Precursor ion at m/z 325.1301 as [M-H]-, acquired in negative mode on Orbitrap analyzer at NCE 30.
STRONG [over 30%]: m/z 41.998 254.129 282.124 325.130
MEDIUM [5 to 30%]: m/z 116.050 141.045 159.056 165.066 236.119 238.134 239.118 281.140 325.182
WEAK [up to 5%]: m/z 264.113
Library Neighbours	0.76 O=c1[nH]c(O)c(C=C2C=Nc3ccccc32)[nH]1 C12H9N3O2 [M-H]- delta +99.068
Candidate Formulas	C13H23FO8 (-1.0 ppm), C17H18N4O3 (-1.6 ppm), C16H26Cl2F2 (-1.8 ppm), C16H22O7 (+2.5 ppm), C14H27FO3S2 (-3.6 ppm); 24 CHNOPSFCl formulas within 5 ppm
Formula	C17H18N4O3
Smiles	O=C1NC(=O)C2(CCCCC2NC(=O)c2cc3ccccc3[nH]2)N1
